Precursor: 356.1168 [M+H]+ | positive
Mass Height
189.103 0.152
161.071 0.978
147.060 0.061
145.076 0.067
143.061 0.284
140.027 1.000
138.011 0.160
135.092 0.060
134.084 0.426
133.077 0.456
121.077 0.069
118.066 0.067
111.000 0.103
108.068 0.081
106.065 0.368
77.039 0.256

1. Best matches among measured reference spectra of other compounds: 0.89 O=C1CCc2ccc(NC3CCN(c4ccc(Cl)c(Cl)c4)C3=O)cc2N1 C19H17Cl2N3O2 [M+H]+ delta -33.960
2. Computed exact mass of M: 355.1088
3. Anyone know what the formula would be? C19H18ClN3O2
4. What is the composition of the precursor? C19H19ClN3O2+
5. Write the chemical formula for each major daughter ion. 161.071 C9H9N2O+, 140.027 C7H7ClN+, 134.084 C8H10N2+, 133.077 C8H9N2+, 106.065 C7H8N+
6. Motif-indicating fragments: 77.039 = phenyl
7. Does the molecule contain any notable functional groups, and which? lactam; aniline nitrogen; benzene ring; aryl chloride
8. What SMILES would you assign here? O=C1CCc2ccc(NC3CCN(c4ccccc4Cl)C3=O)cc2N1
9. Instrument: Bruker timsTOF Pro 2
10. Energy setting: 60 eV
11. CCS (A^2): 187.9
